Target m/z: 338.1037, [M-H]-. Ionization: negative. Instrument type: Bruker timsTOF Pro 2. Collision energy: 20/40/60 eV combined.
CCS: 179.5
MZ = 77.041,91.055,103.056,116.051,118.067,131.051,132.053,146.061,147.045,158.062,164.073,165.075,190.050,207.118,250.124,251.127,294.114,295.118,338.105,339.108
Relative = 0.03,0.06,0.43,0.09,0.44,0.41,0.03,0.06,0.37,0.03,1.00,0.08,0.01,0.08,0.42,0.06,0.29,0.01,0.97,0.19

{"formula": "C19H17NO5", "smiles": "C(=O)(O)C(Cc1ccccc1)NC(=O)CC1OC(=O)c2ccccc21"}
